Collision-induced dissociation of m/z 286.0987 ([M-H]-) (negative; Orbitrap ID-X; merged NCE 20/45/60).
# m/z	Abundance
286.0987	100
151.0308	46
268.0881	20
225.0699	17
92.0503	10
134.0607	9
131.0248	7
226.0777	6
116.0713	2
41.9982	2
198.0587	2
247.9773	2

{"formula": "C15H14FN3O2", "smiles": "CC(=O)Nc1ccc(C(=O)Nc2ccc(F)cc2N)cc1"}
